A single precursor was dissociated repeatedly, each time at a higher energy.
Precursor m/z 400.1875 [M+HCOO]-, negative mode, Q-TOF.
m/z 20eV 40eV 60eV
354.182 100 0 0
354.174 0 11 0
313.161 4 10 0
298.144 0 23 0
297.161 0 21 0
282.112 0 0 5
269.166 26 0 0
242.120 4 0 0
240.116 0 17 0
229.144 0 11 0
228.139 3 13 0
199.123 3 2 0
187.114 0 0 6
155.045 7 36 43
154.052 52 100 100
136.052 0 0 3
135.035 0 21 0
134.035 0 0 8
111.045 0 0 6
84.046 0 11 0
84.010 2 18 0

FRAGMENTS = 354.182 C20H24N3O3-, 297.161 C18H21N2O2-, 240.116 C14H14N3O-, 228.139 C15H18NO-, 135.035 C7H5NO2-, 84.046 C4H6NO-, 84.010 C3H2NO2-
FORMULA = C20H25N3O3
SMILES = Cc1noc(C2CC(O)CN2C(=O)CC=Cc2ccc(C(C)C)cc2)n1
